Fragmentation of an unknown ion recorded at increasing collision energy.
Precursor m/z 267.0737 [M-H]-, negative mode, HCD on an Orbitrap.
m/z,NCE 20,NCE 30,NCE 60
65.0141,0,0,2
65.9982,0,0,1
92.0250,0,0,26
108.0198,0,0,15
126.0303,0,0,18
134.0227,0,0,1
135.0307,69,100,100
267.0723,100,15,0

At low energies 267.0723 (C10H11N4O5-) dominates the spectrum; 135.0307 (C5H3N4O-) does so at high energies.
Peak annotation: 135.0307 C5H3N4O-. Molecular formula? C10H12N4O5. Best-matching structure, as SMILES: C1(CO)OC(n2cnc3c(=O)nc[nH]c32)C(O)C1O. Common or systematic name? inosine.
